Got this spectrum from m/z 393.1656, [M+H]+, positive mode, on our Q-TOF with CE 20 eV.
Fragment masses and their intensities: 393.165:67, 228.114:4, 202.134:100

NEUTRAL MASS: 392.1572
FORMULA: C18H19F3N6O
RDBE: 11
SMILES: O=C(Nc1cnn(CC(F)(F)F)c1)N1CCC(c2c[nH]c3ncccc23)CC1
